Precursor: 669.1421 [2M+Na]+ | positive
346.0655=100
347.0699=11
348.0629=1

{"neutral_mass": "323.0762", "formula": "C14H17N3O2S2", "instrument": "Bruker timsTOF Pro 2", "collision_energy": "20 eV", "ccs": "245.2"}
